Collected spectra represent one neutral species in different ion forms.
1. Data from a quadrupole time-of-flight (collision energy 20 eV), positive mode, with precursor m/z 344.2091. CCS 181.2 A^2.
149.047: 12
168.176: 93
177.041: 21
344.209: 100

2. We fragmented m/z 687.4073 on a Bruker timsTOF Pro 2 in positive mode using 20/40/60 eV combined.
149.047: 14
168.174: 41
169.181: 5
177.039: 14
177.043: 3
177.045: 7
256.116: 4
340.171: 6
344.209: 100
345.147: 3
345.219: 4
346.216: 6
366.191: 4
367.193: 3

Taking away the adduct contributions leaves 343.2018 from 344.2091 as [M+H]+, 343.2000 from 687.4073 as [2M+H]+.
Q: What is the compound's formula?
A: C18H25N5O2
Q: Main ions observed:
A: from the [2M+H]+ precursor, 344.209 C18H26N5O2+; 169.181 C11H23N+; 168.174 C11H22N+; 149.047 C6H5N4O+
Q: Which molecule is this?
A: 5-(2-{2-azaspiro[5.6]dodecan-2-yl}-2-oxoethyl)-4H,5H-pyrazolo[1,5-d][1,2,4]triazin-4-one
Q: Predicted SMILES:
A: c1(=O)c2ccnn2cnn1CC(=O)N1CCCC2(CCCCCC2)C1
